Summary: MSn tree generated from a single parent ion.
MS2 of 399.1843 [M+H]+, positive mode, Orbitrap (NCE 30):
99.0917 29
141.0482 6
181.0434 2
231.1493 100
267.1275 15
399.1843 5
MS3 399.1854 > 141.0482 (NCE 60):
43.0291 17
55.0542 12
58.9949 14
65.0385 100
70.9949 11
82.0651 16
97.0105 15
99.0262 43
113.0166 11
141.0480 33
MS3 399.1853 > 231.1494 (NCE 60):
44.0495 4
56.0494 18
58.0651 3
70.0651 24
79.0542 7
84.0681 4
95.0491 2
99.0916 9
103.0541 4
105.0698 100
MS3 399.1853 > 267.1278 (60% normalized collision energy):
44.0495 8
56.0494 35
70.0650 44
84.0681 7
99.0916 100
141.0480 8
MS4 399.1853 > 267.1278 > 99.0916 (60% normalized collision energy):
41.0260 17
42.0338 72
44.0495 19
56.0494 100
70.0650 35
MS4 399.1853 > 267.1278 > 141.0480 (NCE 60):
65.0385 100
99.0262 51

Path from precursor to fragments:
C21H27N4O2S+ -(C15H18N2O2)-> C6H9N2S+
C21H27N4O2S+ -(C7H8N2OS)-> C14H19N2O+
C21H27N4O2S+ -(C9H8O)-> C12H19N4OS+ -(C7H8N2OS)-> C5H11N2+
C21H27N4O2S+ -(C9H8O)-> C12H19N4OS+ -(C6H10N2O)-> C6H9N2S+
FORMULA	C21H26N4O2S
SMILES	Cc1ccc(CC(=O)N2CCN(CC(=O)Nc3nc4c(s3)CCC4)CC2)cc1
